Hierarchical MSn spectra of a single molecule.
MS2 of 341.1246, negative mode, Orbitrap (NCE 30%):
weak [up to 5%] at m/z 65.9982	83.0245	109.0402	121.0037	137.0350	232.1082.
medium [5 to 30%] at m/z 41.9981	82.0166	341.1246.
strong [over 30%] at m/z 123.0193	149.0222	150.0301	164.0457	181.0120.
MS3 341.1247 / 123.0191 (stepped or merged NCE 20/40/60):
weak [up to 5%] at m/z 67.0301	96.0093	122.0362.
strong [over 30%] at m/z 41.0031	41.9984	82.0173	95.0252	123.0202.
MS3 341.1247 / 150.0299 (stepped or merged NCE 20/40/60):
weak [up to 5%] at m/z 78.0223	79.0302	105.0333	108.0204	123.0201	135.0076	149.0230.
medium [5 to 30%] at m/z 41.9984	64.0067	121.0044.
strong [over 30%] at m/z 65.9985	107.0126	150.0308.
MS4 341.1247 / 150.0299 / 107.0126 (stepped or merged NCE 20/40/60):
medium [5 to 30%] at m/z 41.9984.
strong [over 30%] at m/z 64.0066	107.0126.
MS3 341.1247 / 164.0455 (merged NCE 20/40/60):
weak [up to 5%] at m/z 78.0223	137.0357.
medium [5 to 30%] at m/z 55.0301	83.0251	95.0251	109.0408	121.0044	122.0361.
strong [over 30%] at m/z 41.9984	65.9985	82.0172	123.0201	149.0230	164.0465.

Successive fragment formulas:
C17H17N4O4-, minus C11H13NO2 gives C6H4N3O2-, minus C2H3O gives C4HN3O-
C17H17N4O4-, minus C10H11NO2 gives C7H6N3O2-
Adduct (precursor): [M-H]-
Proposed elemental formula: C17H18N4O4
Suggested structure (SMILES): CCOc1ccc(CNC(=O)Cn2cnc3onc(C)c3c2=O)cc1
Substance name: N-[(4-ETHOXYPHENYL)METHYL]-2-{3-METHYL-4-OXO-4H,5H-[1,2]OXAZOLO[5,4-D]PYRIMIDIN-5-YL}ACETAMIDE
